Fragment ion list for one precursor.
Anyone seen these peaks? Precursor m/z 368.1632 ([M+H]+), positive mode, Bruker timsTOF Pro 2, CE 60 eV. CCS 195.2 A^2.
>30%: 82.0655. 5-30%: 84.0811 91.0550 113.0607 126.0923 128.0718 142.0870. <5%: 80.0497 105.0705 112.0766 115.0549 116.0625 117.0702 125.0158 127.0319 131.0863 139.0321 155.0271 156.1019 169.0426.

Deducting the [M+H]+ adduct from the precursor gives 368.1632 - 1.0073 = 367.1559 Da.
formula_candidates=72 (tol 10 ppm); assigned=C19H26ClNO4; error=+2.4 ppm; rdbe=7
MS2 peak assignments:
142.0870 C7H12NO2+, loss of C12H15ClO2
131.0863 C10H11+, loss of C9H16ClNO4
128.0718 C6H10NO2+, loss of C13H17ClO2
126.0923 C7H12NO+, loss of C12H15ClO3
113.0607 C6H9O2+, loss of C13H18ClNO2
112.0766 C6H10NO+, loss of C13H17ClO3
91.0550 C7H7+, loss of C12H20ClNO4; benzyl/tropylium
84.0811 C5H10N+, loss of C14H17ClO4; tetrahydropyridinium (piperidine type)
82.0655 C5H8N+, loss of C14H19ClO4
These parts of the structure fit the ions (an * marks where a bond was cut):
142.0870 *N1CCC(C(=O)OC)CC1
131.0863 *c1cc(C(C)C)c(*)cc1C
128.0718 *OC(=O)C1CCN(*)CC1
126.0923 *CC(=O)N1CCC(*)CC1
Compound: C1(C(=O)OC)CCN(C(=O)COc2cc(C(C)C)c(Cl)cc2C)CC1; Formula: C19H26ClNO4
